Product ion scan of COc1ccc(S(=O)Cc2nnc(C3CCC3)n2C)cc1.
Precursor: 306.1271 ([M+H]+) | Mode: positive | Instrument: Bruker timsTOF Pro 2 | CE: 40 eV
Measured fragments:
[109.077, 0.11]  [110.085, 0.10]  [122.072, 0.59][C6H8N3+]  [123.080, 0.51]
[124.087, 0.19][C6H10N3+]  [136.088, 0.43][C7H10N3+]  [150.103, 0.43][C8H12N3+]  [151.111, 1.00]
CCS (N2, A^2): 167.2
